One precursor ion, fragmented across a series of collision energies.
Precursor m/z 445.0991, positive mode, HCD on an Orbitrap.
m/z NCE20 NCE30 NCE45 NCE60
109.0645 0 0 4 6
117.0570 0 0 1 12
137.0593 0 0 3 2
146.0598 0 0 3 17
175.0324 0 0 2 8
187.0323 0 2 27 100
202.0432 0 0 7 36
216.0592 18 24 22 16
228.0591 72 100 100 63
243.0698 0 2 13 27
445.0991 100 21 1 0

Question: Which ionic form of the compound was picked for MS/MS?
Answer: [M+H]+
Question: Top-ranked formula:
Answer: C20H20N4O4S2
Question: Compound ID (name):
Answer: 2,5-DIMETHOXY-N-({2-METHYL-6-PHENYLIMIDAZO[2,1-B][1,3,4]THIADIAZOL-5-YL}METHYL)BENZENE-1-SULFONAMIDE
Question: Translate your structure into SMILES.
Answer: c1cc(OC)cc(S(=O)(=O)NCc2c(-c3ccccc3)nc3sc(C)nn23)c1OC
